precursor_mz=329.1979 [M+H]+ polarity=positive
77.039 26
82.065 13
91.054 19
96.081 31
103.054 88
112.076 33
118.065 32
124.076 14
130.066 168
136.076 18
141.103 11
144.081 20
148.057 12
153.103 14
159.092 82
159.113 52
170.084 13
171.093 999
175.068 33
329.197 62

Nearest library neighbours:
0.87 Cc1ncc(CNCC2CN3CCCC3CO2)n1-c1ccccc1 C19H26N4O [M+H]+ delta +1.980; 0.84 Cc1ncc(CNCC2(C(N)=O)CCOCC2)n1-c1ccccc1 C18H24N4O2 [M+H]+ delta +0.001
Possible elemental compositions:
C18H24N4O2 (+2.1 ppm), C13H25ClN8 (+4.7 ppm), C17H28O6 (+6.2 ppm), C11H21FN10O (+6.8 ppm), C12H29ClN4O4 (+8.8 ppm); 29 CHNOPSFCl formulas within 10 ppm
What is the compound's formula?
C18H24N4O2
Formula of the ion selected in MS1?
C18H25N4O2+
Structure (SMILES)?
c1ccccc1-n1c(CN2CCCC(O)(CC(N)=O)C2)cnc1C
Instrument:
Bruker timsTOF Pro 2
CE:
20/40/60 eV combined
CCS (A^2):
170.9
